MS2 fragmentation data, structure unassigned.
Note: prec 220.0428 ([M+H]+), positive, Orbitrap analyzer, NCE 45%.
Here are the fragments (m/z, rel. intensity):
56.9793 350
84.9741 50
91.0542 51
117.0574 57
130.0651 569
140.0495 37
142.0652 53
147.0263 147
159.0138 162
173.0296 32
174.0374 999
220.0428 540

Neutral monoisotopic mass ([M+H]+): 220.0428 - 1.0073 = 219.0355 Da
My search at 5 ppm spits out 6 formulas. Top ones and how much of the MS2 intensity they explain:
C5H8F3NO5 +0.3 ppm, 53%
C11H9NO2S +0.6 ppm, 100%
C6H10ClN5S +4.5 ppm, 14%
C8H10FNO3S -4.7 ppm, 20%
m/z 91.0542 unexplained by C5H8F3NO5; explained by C11H9NO2S as C7H7+.
Formula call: C11H9NO2S | +0.6 ppm | RDBE 8
Interpreting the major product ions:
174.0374 C10H8NS+, loss of formic acid (or H2O + CO) (CH2O2)
173.0296 C10H7NS+, loss of CH3O2
159.0138 C9H5NS+, loss of C2H5O2
91.0542 C7H7+, loss of C4H3NO2S
Annotation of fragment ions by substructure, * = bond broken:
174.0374 *c1csc(-c2ccc(C)cc2)n1
173.0296 *c1csc(-c2ccc(C)cc2)n1
159.0138 *c1ccc(-c2nc(*)cs2)cc1
91.0542 *c1ccc(C)cc1
Output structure Cc1ccc(-c2nc(C(=O)O)cs2)cc1, formula C11H9NO2S.
